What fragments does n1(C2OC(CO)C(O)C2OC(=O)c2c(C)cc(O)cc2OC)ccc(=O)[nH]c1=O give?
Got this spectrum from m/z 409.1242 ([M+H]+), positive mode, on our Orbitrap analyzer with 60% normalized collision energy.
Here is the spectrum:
# Intense
165.0548 [C9H9O3+]
# Moderate
122.0361 [C7H6O2+]
# Faint
150.0313 [C8H6O3+]; 107.0489 [C7H7O+]
